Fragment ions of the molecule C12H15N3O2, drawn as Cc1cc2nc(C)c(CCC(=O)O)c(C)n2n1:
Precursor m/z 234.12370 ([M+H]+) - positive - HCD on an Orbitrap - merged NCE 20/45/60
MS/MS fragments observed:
STRONG: [234.12344]
MEDIUM: [133.07567 148.09922 160.08661 161.09455 174.10248 175.11037]
WEAK: [106.06485 119.05998 147.09146 151.08645 207.11271]
